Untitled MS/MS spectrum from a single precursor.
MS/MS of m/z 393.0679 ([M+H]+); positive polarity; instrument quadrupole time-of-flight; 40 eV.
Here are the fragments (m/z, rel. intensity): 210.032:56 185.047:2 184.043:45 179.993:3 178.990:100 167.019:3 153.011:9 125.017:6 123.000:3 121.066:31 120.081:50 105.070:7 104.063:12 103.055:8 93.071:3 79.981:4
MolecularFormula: C18H17ClN2O4S
Proposed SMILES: CC(c1ccc(S(N)(=O)=O)cc1)N(C)C(=O)c1cc2cc(Cl)ccc2o1
